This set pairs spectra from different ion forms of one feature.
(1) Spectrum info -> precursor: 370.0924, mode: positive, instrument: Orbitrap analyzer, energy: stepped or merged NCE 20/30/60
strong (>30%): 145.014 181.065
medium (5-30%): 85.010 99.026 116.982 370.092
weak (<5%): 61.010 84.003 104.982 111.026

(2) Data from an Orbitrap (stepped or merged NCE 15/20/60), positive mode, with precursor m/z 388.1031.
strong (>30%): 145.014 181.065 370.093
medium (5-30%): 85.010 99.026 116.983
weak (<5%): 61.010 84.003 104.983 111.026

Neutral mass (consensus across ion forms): 387.0957 from 370.0924 as [M+H-H2O]+; 387.0958 from 388.1031 as [M+H]+
Q: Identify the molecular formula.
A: C20H21NO3S2
Q: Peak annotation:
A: from the [M+H]+ precursor, 370.093 C20H20NO2S2+, 181.065 C13H9O+, 145.014 C6H9S2+, 116.983 C4H5S2+, 99.026 C5H7S+
Q: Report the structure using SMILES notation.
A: O=C(NCC1(O)CSCCSC1)C1c2ccccc2Oc2ccccc21
